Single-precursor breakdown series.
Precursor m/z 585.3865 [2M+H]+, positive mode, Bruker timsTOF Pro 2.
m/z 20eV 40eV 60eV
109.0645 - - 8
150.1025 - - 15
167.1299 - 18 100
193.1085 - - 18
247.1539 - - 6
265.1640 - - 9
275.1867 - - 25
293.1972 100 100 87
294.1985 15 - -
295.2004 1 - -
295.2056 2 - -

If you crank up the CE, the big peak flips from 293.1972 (C15H25N4O2+) to 167.1299 (C8H15N4+).
Question: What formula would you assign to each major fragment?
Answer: 293.1972 C15H25N4O2+; 275.1867 C15H23N4O+; 193.1085 C9H13N4O+; 167.1299 C8H15N4+; 150.1025 C8H12N3+
Question: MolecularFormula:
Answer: C15H24N4O2
Question: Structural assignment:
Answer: Cn1c(CNC(=O)C2(O)CCCCC2)nnc1C1CCC1
